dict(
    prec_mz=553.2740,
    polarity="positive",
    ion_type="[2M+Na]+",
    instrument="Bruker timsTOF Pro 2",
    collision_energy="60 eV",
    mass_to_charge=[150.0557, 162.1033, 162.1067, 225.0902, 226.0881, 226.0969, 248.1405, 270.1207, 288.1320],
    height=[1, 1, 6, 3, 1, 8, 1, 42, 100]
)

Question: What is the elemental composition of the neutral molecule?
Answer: C13H19N3O3
Question: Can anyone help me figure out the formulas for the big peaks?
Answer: 288.1320 C13H19N3NaO3+, 270.1207 C13H17N3NaO2+
Question: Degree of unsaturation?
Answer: 6
Question: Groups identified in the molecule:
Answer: amide, methoxy, pyrrolidine
Question: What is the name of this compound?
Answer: 2-(methoxymethyl)-1-(1-methyl-1H-pyrrole-3-carbonyl)pyrrolidine-2-carboxamide
Question: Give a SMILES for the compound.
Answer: COCC1(C(N)=O)CCCN1C(=O)c1ccn(C)c1
